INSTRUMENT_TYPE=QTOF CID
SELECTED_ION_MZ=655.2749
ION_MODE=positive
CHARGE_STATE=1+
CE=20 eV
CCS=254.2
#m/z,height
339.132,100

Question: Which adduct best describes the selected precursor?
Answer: [2M+Na]+
Question: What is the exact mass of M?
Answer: 316.1423
Question: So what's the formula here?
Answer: C17H20N2O4
Question: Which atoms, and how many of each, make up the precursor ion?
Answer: C34H40N4NaO8+
